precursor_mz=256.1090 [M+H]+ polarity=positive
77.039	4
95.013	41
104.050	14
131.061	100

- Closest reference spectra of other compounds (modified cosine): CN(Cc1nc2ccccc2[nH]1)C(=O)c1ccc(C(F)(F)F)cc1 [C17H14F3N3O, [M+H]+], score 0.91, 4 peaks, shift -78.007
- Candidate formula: C14H13N3O2
- Structure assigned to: N-[(1H-1,3-benzodiazol-2-yl)methyl]-N-methylfuran-3-carboxamide
- Predicted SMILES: CN(Cc1nc2ccccc2[nH]1)C(=O)c1ccoc1
- MS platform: Bruker timsTOF Pro 2
- CE: 40 eV
- Collision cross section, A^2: 158.2
